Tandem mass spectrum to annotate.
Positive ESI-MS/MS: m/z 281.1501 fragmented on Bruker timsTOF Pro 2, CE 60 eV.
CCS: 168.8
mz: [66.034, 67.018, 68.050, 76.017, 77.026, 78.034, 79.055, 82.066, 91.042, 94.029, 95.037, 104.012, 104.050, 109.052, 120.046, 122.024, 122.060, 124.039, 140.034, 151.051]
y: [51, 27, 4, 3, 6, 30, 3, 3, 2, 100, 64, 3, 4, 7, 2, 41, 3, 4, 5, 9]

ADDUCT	[M+H]+
FORMULA	C14H20N2O4
SMILES	CC(C)OCC1CN(C(=O)c2cc[nH]c(=O)c2)CCO1
